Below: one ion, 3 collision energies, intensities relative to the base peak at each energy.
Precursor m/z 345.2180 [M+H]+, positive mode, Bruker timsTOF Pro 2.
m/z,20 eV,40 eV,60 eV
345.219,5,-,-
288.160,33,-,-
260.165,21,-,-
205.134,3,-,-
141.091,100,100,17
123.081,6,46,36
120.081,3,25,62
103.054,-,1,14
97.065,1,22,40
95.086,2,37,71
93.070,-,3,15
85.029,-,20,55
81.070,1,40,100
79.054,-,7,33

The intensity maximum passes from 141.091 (C8H13O2+) at low energy to 81.070 (C6H9+) at high energy.
- Major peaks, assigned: 288.160 C17H22NO3+, 260.165 C16H22NO2+, 141.091 C8H13O2+, 123.081 C8H11O+, 120.081 C8H10N+, 103.054 C8H7+, 97.065 C6H9O+, 95.086 C7H11+
- Which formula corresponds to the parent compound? C20H28N2O3
- Compound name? N-cyclopropyl-2-[3-(oxan-2-yl)propanamido]-3-phenylpropanamide
- Can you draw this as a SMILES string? C1CCOC(CCC(=O)NC(Cc2ccccc2)C(=O)NC2CC2)C1
